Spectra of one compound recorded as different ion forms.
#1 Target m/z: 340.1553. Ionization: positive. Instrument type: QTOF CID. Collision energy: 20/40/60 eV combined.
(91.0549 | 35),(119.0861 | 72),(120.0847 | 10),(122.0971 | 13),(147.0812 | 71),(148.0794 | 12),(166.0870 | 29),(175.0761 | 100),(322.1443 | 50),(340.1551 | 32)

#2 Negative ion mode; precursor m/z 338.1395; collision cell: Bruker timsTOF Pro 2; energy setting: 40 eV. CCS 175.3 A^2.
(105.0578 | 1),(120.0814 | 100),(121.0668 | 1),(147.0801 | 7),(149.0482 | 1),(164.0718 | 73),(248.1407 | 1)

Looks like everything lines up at 339.1480 from 340.1553 as [M+H]+, 339.1468 from 338.1395 as [M-H]- neutral.
What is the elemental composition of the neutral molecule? C20H21NO4
Fragment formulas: from the [M+H]+ precursor, 322.1443 C20H20NO3+; 175.0761 C11H11O2+; 147.0812 C10H11O+; 119.0861 C9H11+; 91.0549 C7H7+
Please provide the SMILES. Cc1cc2c(cc1C)C(C(=O)Nc1cc(C(=O)O)c(C)cc1C)CO2
Putative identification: 5-(5,6-dimethyl-2,3-dihydro-1-benzofuran-3-amido)-2,4-dimethylbenzoic acid
